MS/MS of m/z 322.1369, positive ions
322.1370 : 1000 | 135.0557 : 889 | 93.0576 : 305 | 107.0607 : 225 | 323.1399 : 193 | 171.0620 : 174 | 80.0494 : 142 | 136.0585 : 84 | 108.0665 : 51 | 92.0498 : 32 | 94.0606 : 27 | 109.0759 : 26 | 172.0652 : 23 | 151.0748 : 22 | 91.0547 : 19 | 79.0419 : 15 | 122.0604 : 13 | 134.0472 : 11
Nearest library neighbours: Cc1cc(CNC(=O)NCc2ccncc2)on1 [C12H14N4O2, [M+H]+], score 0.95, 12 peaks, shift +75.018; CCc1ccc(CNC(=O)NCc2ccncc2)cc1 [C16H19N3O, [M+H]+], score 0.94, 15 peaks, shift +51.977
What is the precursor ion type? [M+H]+
Formulas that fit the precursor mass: C9H17F2N9S (+0.2 ppm), C16H17F2N3O2 (+2.3 ppm), C10H19F4N3O4 (-4.8 ppm), C8H22ClF2N7S (-5.5 ppm), C12H24N3O3PS (+6.3 ppm); 42 CHNOPSFCl formulas within 10 ppm
Q: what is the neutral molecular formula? C16H17F2N3O2
Does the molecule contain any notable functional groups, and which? urea, benzene ring, pyridine
Any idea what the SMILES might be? O=C(NCc1ccncc1)NCc1cccc(OCC(F)F)c1
MS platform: Bruker timsTOF Pro 2
Collision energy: stepped 20/40/60 eV
CCS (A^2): 164.8
